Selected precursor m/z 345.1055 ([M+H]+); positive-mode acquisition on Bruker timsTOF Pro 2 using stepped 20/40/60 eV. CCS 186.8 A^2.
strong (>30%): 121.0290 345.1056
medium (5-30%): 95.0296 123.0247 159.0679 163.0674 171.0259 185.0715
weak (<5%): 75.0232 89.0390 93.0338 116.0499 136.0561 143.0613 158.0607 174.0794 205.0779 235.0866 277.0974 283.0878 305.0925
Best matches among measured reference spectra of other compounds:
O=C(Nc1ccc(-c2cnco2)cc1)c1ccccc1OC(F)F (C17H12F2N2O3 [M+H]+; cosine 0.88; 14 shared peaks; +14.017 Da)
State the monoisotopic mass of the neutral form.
344.0972
Formula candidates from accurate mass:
C18H14F2N2O3 (+2.8 ppm), C15H19Cl2FN4 (+3.3 ppm), C19H21O2PS (-5.1 ppm), C13H17FN4O4S (+8.0 ppm); 94 CHNOPSFCl formulas within 10 ppm
Predicted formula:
C18H14F2N2O3
What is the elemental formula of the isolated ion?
C18H15F2N2O3+
Tentative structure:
Cc1ncc(-c2ccc(NC(=O)c3ccccc3OC(F)F)cc2)o1
